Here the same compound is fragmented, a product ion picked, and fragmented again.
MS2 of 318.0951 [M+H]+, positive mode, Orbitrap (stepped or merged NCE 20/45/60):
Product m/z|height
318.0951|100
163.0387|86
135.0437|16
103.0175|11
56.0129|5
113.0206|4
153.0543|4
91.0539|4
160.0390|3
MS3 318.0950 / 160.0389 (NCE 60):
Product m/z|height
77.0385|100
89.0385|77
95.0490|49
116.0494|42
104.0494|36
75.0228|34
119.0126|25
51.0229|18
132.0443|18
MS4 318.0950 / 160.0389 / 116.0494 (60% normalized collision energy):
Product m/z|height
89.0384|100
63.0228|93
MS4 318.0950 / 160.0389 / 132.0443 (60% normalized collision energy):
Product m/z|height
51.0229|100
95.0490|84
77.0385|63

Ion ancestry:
C14H15F3NO4+, minus C5H9F3O2 gives C9H6NO2+, minus CO2 gives C8H6N+
C14H15F3NO4+, minus C5H9F3O2 gives C9H6NO2+, minus CO gives C8H6NO+
Formula	C14H14F3NO4
Smiles	COC(=O)c1ccc(C(=O)N2CC(OCC(F)(F)F)C2)cc1
